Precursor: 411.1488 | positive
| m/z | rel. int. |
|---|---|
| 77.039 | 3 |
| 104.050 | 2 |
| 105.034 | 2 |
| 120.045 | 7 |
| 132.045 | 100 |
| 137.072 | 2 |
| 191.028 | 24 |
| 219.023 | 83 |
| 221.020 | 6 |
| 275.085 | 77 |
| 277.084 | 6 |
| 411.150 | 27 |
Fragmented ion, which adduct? [M+H]+. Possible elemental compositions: C12H24FN8O3PS (+0.4 ppm), C21H22N4O3S (+0.6 ppm), C13H29ClF2N4O2S2 (+6.5 ppm), C11H25F2N4O8P (+9.1 ppm), C14H29ClF2N2O5S (-9.4 ppm); 182 CHNOPSFCl formulas within 10 ppm. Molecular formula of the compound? C21H22N4O3S. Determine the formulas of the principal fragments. 275.085 C14H15N2O2S+; 191.028 C9H7N2OS+; 132.045 C8H6NO+; 120.045 C7H6NO+. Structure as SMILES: CC(C)Cn1c(SCC(=O)Nc2ccc(C(N)=O)cc2)nc2ccccc2c1=O. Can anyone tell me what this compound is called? 4-(2-{[3-(2-methylpropyl)-4-oxo-3,4-dihydroquinazolin-2-yl]sulfanyl}acetamido)benzamide. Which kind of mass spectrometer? Bruker timsTOF Pro 2. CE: stepped 20/40/60 eV. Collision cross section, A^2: 206.1.
